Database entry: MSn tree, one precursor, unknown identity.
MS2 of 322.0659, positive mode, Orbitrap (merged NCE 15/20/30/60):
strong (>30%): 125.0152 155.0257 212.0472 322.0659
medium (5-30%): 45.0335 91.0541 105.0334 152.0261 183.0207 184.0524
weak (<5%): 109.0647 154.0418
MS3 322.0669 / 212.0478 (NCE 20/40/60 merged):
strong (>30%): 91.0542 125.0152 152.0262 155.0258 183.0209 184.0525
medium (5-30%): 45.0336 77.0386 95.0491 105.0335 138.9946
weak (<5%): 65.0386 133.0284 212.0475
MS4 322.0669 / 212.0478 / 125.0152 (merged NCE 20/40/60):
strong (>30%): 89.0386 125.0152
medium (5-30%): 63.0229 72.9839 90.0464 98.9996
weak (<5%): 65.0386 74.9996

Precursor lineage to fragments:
C16H17ClNO2S+, minus C6H6S gives C10H11ClNO2+, minus C3H5NO2 gives C7H6Cl+
Q: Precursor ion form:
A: [M+H]+
Q: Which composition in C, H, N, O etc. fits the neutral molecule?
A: C16H16ClNO2S
Q: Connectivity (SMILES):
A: COC(=O)C(c1ccccc1Cl)N1CCc2sccc2C1
Q: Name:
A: clopidogrel
